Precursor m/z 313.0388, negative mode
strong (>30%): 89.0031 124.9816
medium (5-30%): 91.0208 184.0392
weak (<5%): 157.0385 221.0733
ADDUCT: [M-H]-
NEUTRAL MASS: 314.0458
FORMULA: C16H11ClN2O3
PRECURSOR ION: C16H10ClN2O3-
FRAGMENTS: 221.0733 C14H9N2O-; 124.9816 C6H2ClO-; 91.0208 C6H3O-; 89.0031 C6HO-
RDBE: 12
SMILES: c1ccc(C)c(C#N)c1NC(=O)c1cc(Cl)c2c(c1)OCO2
INSTRUMENT: Bruker timsTOF Pro 2
COLLISION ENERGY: 60 eV
CCS: 171.6
